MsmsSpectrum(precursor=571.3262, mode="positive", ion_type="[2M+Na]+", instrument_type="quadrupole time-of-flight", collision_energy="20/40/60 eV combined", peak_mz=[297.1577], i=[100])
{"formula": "C16H22N2O2", "fragments": "297.1577 C16H22N2NaO2+", "rdbe": "7"}
